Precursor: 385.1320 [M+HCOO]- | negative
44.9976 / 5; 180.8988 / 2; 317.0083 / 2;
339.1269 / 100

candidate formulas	C12H25ClN4O3S (+0.6 ppm), C20H21ClN2O (-1.3 ppm), C10H21FN6O4S (+2.6 ppm); 28 CHNOPSFCl formulas within 5 ppm
formula	C20H21ClN2O
class	Indoles
smiles	CC(C)C(=O)NCC(c1ccccc1Cl)c1c[nH]c2ccccc12
instrument	Orbitrap ID-X
collision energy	NCE 15%
